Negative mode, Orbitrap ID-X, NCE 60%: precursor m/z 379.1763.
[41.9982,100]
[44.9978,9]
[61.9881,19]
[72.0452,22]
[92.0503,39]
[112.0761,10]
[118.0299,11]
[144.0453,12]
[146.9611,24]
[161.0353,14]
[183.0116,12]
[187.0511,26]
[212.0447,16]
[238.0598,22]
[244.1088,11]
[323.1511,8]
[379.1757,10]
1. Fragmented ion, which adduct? [M-H]-
2. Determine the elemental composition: C21H24N4O3
3. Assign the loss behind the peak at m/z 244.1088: C8H9NO
4. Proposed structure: CCC(=O)N1CCCN(C(=O)c2cccc(NC(=O)c3cccnc3)c2)CC1
5. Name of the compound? N-[3-(4-propanoyl-1,4-diazepane-1-carbonyl)phenyl]pyridine-3-carboxamide
